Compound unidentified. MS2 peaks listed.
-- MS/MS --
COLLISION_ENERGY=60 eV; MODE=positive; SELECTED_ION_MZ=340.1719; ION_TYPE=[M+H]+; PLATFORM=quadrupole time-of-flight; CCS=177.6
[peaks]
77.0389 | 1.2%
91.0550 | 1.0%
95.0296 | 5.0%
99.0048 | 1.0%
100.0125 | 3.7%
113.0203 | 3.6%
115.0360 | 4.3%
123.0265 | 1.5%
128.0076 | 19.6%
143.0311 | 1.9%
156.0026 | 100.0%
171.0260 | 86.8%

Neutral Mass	339.1646
Formula	C18H23F2NO3
Rdbe	7
Groups	amide; alcohol; methoxy; benzene ring; piperidine; aryl fluoride
Smiles	COc1c(F)ccc(F)c1C(=O)N1CCC2(CCC(O)CC2)CC1
